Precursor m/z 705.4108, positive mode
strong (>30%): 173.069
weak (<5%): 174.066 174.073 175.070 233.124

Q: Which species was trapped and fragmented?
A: [2M+Na]+
Q: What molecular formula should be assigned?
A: C20H27N3O2
Q: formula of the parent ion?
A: C40H54N6NaO4+
Q: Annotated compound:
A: 5-{[3-(hydroxymethyl)-3-phenylpiperidin-1-yl]methyl}-N,N-dimethyl-1H-pyrrole-2-carboxamide
Q: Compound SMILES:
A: CN(C)C(=O)c1ccc(CN2CCCC(CO)(c3ccccc3)C2)[nH]1
Q: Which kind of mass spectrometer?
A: Bruker timsTOF Pro 2
Q: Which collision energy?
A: 60 eV
Q: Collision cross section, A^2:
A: 259.8
